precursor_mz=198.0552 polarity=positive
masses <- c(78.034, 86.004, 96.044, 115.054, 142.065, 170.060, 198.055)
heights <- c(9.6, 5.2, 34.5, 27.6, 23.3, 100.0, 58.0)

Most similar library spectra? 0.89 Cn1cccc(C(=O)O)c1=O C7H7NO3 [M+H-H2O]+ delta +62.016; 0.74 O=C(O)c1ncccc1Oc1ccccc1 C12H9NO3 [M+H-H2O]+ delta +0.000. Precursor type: [M+H-H2O]+. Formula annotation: C12H9NO3. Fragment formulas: 170.060 C11H8NO+; 142.065 C10H8N+; 96.044 C5H6NO+. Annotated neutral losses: CO (carbon monoxide) to 170.060. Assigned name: 2-(pyridin-2-yloxy)benzoic acid. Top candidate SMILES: O=C(O)c1ccccc1Oc1ccccn1. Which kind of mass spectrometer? Orbitrap ID-X. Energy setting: 45% (normalized).
